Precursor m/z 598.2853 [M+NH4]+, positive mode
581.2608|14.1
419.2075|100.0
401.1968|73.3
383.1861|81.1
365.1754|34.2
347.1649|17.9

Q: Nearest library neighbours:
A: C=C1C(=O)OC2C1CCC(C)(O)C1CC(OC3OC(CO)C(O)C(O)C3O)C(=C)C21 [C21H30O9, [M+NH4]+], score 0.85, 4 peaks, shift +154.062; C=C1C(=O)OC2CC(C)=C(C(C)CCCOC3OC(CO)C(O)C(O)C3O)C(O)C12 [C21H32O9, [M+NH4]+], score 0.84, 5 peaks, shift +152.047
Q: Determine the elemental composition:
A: C29H40O12
Q: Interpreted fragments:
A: 419.2075 C23H31O7+, 401.1968 C23H29O6+, 383.1861 C23H27O5+, 365.1754 C23H25O4+, 347.1649 C23H23O3+
Q: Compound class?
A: Steroids and steroid derivatives / Steroidal glycosides
Q: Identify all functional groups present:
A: alcohol; glycoside; epoxide; steroid-type tetracycle
Q: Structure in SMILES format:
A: CC12CCC3C(CCC4(OC5OC(CO)C(O)C(O)C5O)C5OC5CCC34O)C1(O)CC(O)C2c1ccc(=O)oc1
Q: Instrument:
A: Orbitrap ID-X
Q: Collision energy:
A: 20% (normalized)
